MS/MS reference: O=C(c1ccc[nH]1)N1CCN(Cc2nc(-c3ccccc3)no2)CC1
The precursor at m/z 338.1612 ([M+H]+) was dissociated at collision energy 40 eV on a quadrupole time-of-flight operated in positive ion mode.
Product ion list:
           #          m/e     Int. [%]          ion
           1      99.0925          100     C5H11N2+
           2      94.0295           17      C5H4NO+
           3     192.1139            8   C10H14N3O+
           4      70.0655            5       C4H8N+
CCS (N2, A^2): 188.0
